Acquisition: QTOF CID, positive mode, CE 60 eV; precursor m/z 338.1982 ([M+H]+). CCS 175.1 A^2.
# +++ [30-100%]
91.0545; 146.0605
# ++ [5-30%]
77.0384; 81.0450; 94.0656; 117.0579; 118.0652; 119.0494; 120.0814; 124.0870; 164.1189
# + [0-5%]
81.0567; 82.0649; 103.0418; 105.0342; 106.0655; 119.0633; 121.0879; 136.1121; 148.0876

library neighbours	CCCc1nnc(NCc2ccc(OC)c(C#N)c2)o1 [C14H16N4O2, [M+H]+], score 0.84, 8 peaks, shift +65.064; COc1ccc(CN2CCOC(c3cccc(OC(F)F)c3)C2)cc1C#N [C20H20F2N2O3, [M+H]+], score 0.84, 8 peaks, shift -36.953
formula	C19H23N5O
fragments	146.0605 C9H8NO+; 119.0494 C8H7O+; 91.0545 C7H7+
smiles	COc1ccc(CN2CCCC2c2ccc(N(C)C)nn2)cc1C#N
name	5-({2-[6-(dimethylamino)pyridazin-3-yl]pyrrolidin-1-yl}methyl)-2-methoxybenzonitrile
